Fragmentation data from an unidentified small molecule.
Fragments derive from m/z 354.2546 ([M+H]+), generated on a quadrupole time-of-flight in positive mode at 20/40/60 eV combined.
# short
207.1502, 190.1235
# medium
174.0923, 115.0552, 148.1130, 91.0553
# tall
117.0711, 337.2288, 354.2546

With [M+H]+ as the ion type, we get M = 354.2546 - 1.0073 = 353.2473.
How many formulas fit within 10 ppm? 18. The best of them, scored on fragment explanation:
C19H32FN3O2 -1.5 ppm, 84%
C22H31N3O +1.7 ppm, 100%
C20H36NO2P -3.0 ppm, 82%
C15H28FN9 +6.1 ppm, 91%
Fragment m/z 174.0923 (C11H12NO+) is derivable from C22H31N3O only; C15H28FN9 lacks the atoms for it.
Assigned: C22H31N3O; ppm error +1.7; rings + double bonds 9.
Product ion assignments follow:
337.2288 C22H29N2O+, loss of ammonia (H3N)
207.1502 C12H19N2O+, loss of C10H13N
190.1235 C12H16NO+, loss of C10H16N2
174.0923 C11H12NO+, loss of C11H20N2
148.1130 C10H14N+, loss of C12H18N2O
117.0711 C9H9+, loss of C13H23N3O
115.0552 C9H7+, loss of C13H25N3O
91.0553 C7H7+, loss of C15H25N3O; benzyl/tropylium
Proposed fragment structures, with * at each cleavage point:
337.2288 *C1(CNC(=O)N(C)C2Cc3ccccc3C2)C2CC3CC(C2)CC1C3
207.1502 *C(=O)NCC1(N)C2CC3CC(C2)CC1C3
190.1235 *C(=O)NCC1(*)C2CC3CC(C2)CC1C3
174.0923 *C(=O)N(C)C1Cc2ccccc2C1
Note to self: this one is CN(C(=O)NCC1(N)C2CC3CC(C2)CC1C3)C1Cc2ccccc2C1, C22H31N3O.
